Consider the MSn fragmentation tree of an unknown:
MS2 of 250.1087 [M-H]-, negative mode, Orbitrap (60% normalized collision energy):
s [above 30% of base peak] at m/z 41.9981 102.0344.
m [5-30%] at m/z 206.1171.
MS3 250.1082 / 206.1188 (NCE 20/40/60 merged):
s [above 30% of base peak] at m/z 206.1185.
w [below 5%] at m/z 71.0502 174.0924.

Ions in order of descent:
C13H16NO4-, minus CO2 gives C12H16NO2-
Top-ranked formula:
C13H17NO4
Enter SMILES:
COCC(C)(C)NC(=O)c1ccc(C(=O)O)cc1
